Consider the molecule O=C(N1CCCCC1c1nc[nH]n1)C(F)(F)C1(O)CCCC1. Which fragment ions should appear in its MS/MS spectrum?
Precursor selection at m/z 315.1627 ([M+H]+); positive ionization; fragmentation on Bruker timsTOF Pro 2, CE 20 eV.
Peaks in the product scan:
84.082 32 C5H10N+
136.088 6
153.114 27
179.094 3
208.114 3 C9H16F2NO2+
232.090 3
246.131 21 C12H18F2NO2+
247.156 3 C13H19N4O+
257.140 27
275.151 4 C14H19N4O2+
277.147 100
295.157 2 C14H20FN4O2+
297.153 17 C14H19F2N4O+
315.163 95 C14H21F2N4O2+
